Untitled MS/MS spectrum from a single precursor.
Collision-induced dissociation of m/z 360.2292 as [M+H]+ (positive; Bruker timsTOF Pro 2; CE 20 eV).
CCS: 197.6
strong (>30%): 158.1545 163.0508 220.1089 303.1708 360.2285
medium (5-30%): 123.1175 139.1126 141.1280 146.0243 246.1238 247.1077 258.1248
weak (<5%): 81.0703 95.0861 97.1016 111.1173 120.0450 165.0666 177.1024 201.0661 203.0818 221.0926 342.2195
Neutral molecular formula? C20H29N3O3
What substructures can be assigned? amide, urea, benzene ring
Structure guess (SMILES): CC(C)CC1CC(NC(=O)Nc2cccc(C(=O)NC3CC3)c2)CCO1
